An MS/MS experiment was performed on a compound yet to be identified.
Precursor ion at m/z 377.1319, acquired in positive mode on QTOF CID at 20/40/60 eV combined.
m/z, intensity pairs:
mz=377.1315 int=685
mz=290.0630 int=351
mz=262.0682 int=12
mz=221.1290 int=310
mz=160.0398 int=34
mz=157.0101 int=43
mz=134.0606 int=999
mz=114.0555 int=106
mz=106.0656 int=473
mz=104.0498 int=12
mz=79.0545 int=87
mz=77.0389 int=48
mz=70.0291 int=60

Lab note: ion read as [M+H]+, so M = 377.1319 - 1.0073 = 376.1246 Da.
Note: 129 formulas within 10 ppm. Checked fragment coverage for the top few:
C16H19F3N2O5 0.0 ppm, 100%
C22H20N2O2S +0.2 ppm, 100%
C14H16N8O5 +0.7 ppm, 100%
C12H18F2N8O2S +1.3 ppm, 100%
C19H18F2N2O4 +3.1 ppm, 100%
Explained-intensity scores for C19H18F2N2O4 and C14H16N8O5 are indistinguishable; the molecular formula is C19H18F2N2O4 (+3.1 ppm, RDBE 11).
With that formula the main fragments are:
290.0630 C15H10F2NO3+, loss of morpholine (C4H9NO)
157.0101 C7H3F2O2+, loss of C12H16N2O2
134.0606 C8H8NO+, loss of C11H11F2NO3
114.0555 C5H8NO2+, loss of C14H11F2NO2
106.0656 C7H8N+, loss of C12H11F2NO4
77.0389 C6H5+, loss of C13H14F2N2O4; phenyl
70.0291 C3H4NO+, loss of C16H15F2NO3
Candidate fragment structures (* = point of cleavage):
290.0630 *C(=O)c1cccc(NC(=O)c2c(O)cc(F)cc2F)c1C
157.0101 *C(=O)c1c(O)cc(F)cc1F
114.0555 *C(=O)N1CCOCC1
106.0656 *Nc1cccc(*)c1C
Structure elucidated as c1(C(=O)Nc2cccc(C(=O)N3CCOCC3)c2C)c(O)cc(F)cc1F; its formula is C19H18F2N2O4.
